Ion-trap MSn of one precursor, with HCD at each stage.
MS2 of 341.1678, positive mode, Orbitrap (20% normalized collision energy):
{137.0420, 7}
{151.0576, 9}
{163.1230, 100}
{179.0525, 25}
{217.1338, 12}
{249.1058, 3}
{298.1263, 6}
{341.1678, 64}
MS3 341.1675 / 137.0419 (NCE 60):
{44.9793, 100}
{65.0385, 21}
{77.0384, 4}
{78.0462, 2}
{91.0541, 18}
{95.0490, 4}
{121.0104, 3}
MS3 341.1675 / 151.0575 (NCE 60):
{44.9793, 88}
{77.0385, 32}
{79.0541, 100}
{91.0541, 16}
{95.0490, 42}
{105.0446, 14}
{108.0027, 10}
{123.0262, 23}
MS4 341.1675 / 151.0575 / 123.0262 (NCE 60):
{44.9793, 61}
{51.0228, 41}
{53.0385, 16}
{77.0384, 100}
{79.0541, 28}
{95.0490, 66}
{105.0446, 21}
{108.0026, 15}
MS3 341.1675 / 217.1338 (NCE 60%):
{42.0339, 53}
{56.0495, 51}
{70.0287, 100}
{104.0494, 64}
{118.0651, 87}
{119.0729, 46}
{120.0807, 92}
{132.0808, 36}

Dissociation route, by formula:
C20H25N2OS+, minus C12H16N2O gives C8H9S+
C20H25N2OS+, minus C11H14N2O gives C9H11S+, minus C2H4 gives C7H7S+
C20H25N2OS+, minus C7H8S gives C13H17N2O+
Question: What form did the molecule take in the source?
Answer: [M+H]+
Question: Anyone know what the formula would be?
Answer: C20H24N2OS
Question: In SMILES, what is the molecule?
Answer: Cc1ccc(SCCC(=O)N2CCN(c3ccccc3)CC2)cc1
Question: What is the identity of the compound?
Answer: 3-(4-methylphenyl)sulfanyl-1-(4-phenylpiperazin-1-yl)propan-1-one
